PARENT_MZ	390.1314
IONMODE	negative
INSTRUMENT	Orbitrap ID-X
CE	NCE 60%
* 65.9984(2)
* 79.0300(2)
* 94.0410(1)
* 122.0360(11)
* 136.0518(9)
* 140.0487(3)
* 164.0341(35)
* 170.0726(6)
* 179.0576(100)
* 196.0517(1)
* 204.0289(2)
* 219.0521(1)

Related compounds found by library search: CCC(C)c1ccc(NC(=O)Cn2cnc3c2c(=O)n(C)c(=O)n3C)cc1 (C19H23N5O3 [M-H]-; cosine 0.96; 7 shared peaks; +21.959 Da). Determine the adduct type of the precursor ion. [M-H]-. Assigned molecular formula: C19H17N7O3. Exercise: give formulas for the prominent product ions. 179.0576 C7H7N4O2-, 164.0341 C6H4N4O2-, 122.0360 C5H4N3O-. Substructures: amide, benzene ring, imidazole, pyrimidine. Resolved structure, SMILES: Cn1c(=O)c2c(ncn2CC(=O)Nc2ccc(-c3ccccc3)nn2)n(C)c1=O.
